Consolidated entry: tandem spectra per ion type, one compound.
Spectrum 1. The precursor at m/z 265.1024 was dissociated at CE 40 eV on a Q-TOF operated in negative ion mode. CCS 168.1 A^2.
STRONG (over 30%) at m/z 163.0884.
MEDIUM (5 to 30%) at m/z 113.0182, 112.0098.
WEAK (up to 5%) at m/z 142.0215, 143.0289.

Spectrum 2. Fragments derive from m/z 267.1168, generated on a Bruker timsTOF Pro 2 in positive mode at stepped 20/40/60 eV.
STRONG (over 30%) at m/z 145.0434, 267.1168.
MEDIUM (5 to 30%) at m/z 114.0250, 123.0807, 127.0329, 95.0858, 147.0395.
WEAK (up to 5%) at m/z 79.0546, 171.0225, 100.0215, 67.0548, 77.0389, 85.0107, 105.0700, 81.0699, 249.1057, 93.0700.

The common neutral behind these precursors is 266.1097 from 265.1024 as [M-H]-, 266.1095 from 267.1168 as [M+H]+.
Q: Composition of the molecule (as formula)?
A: C13H18N2O2S
Q: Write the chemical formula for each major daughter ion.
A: from the [M+H]+ precursor, 145.0434 C5H9N2OS+; 127.0329 C5H7N2S+; 123.0807 C8H11O+; 114.0250 C4H6N2S+; 95.0858 C7H11+
Q: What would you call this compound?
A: N-[5-(2-hydroxyethyl)-1,3-thiazol-2-yl]spiro[2.4]heptane-1-carboxamide
Q: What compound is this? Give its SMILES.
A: O=C(Nc1ncc(CCO)s1)C1CC12CCCC2
